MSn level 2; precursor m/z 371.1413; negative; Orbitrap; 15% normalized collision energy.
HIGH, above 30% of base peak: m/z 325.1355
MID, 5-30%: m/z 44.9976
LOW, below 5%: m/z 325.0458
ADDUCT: [M+HCOO]-
CANDIDATE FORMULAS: C19H19FN2O2 (+0.1 ppm), C10H21F2N6O2P (-0.2 ppm), C15H28Cl2O3 (+4.7 ppm); 23 CHNOPSFCl formulas within 5 ppm
FORMULA: C19H19FN2O2
FRAGMENTS: 325.1355 C19H18FN2O2-
GROUPS: amide, lactam, benzene ring, aryl fluoride
SMILES: O=C(Cc1ccc(F)cc1)Nc1ccc(N2CCCCC2=O)cc1
